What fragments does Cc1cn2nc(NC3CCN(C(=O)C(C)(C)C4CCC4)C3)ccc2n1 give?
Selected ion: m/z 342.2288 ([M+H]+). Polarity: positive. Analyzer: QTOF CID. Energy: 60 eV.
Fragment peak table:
+++ (>30%)	134.0723 [C7H8N3+] 149.0831 [C7H9N4+] 175.0990 [C9H11N4+]
++ (5-30%)	96.0451 [C5H6NO+] 121.0643 [C8H9O+] 132.0566 [C7H6N3+] 133.0642 [C9H9O+] 148.0756 [C9H10NO+] 173.0829 [C9H9N4+] 187.0989 [C10H11N4+] 189.1112 216.1252 [C11H14N5+]
+ (<5%)	78.0345 [C5H4N+] 81.0452 [C4H5N2+] 107.0610 122.0719 146.0723 [C8H8N3+] 160.0876 [C9H10N3+] 314.1977 [C17H24N5O+]
